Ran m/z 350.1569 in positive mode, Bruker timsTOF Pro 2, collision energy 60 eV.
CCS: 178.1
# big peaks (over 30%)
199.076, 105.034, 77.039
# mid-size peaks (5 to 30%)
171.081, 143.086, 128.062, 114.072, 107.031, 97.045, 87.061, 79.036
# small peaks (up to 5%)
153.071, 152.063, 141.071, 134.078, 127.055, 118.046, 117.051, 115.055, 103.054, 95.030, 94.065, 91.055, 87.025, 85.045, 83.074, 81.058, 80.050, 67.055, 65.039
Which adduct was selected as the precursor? [M+H]+. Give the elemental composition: C19H21F2NO3. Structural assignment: Cc1oc(-c2ccccc2)c(C(=O)N2CCC(O)(C(F)F)CC2)c1C.
